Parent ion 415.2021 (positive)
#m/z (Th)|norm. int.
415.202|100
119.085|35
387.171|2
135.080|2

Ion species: [M]+. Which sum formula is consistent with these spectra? C26H27N2O3+. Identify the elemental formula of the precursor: C26H27N2O3+. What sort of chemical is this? Benzopyrans / 1-benzopyrans. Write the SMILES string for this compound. CCOC(=O)c1ccccc1-c1c2ccc(=[N+](C)C)cc-2oc2cc(N(C)C)ccc12. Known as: tetramethylrhodamine ethyl ester(1+). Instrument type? Orbitrap ID-X. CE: 20% (normalized).
